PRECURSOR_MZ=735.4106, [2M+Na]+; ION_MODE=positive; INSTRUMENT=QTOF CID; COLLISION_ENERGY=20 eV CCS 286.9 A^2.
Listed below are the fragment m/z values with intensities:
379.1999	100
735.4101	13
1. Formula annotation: C21H28N2O3
